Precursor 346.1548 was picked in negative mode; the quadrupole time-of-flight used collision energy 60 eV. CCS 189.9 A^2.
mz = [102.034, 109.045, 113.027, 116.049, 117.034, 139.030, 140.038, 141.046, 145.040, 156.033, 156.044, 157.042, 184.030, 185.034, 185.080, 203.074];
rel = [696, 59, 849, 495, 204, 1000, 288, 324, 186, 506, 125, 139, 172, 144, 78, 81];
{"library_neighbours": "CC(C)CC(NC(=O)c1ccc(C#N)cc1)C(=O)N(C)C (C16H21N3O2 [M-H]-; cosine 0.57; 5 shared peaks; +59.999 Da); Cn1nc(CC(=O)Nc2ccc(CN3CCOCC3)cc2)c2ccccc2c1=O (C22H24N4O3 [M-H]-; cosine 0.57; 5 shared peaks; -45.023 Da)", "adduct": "[M-H]-", "neutral_mass": "347.1634", "candidate_formulas": "C11H27F2N5OS2 (-1.2 ppm), C16H22ClN7 (-1.3 ppm), C21H21N3O2 (-3.7 ppm), C19H26NO3P (-8.5 ppm); 49 CHNOPSFCl formulas within 10 ppm", "formula": "C21H21N3O2", "fragments": "156.033 C9H4N2O-, 145.040 C8H5N2O-, 141.046 C9H5N2-, 140.038 C9H4N2-, 139.030 C9H3N2-, 116.049 C8H6N-, 113.027 C8H3N-, 102.034 C7H4N-", "smiles": "N#Cc1cccc(C(=O)NC(Cc2ccccc2)C(=O)N2CCCC2)c1"}
